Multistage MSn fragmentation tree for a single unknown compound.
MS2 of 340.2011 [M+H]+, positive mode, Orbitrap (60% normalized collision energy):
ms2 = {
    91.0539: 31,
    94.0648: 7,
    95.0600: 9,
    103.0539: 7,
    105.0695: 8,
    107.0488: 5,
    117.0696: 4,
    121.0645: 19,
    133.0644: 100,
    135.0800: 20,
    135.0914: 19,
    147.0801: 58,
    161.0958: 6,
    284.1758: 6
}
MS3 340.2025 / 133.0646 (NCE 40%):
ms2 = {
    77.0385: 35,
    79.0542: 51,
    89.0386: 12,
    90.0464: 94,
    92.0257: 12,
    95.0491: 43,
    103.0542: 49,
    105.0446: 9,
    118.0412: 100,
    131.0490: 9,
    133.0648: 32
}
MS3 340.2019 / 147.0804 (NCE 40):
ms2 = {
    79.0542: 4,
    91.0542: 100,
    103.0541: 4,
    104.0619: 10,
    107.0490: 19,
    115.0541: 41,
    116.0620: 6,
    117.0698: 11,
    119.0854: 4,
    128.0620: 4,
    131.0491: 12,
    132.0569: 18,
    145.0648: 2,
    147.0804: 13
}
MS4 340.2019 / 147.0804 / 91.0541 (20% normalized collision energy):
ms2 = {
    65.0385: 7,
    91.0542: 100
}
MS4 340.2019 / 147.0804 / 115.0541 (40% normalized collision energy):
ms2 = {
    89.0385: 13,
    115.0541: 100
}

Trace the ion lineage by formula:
C20H26N3O2+, minus C11H17N3O gives C9H9O+
C20H26N3O2+, minus C10H15N3O gives C10H11O+, minus C3H4O gives C7H7+
C20H26N3O2+, minus C10H15N3O gives C10H11O+, minus CH4O gives C9H7+
Top-ranked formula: C20H25N3O2. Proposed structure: COc1ccc(C2(C(=O)N3CCC(c4cnn(C)c4)C3)CCC2)cc1.
